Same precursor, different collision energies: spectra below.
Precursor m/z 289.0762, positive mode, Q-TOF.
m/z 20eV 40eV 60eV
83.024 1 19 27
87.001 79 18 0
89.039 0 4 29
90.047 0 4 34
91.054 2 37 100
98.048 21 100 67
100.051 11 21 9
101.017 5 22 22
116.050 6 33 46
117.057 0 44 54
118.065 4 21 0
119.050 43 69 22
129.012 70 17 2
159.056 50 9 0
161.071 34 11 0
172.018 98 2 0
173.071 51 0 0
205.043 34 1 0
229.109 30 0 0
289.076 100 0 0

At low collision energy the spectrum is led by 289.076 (C13H13N4O2S+); at high energy, 91.054 (C7H7+) takes over.
Question: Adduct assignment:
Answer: [M+H]+
Question: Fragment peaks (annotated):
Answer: 205.043 C10H9N2OS+; 161.071 C9H9N2O+; 159.056 C9H7N2O+; 129.012 C4H5N2OS+; 101.017 C3H5N2S+; 98.048 C4H6N2O+; 91.054 C7H7+; 90.047 C7H6+
Question: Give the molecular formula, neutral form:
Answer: C13H12N4O2S
Question: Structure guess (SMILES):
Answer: o1c(SCc2nnc(C)o2)nnc1-c1ccccc1C
